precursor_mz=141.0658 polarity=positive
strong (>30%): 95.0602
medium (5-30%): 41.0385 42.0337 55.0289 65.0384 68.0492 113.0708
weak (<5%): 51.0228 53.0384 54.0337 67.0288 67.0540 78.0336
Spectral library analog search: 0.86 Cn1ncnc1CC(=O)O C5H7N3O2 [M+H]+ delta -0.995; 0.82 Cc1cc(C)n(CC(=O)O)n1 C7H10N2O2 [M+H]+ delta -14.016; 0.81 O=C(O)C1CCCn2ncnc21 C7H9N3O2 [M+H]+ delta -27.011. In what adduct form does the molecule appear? [M+H]+. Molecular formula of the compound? C6H8N2O2. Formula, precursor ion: C6H9N2O2+. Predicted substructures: carboxylic acid; pyrazole. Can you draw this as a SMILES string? Cc1cc(CC(=O)O)n[nH]1. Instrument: Orbitrap ID-X. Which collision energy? 60% (normalized).
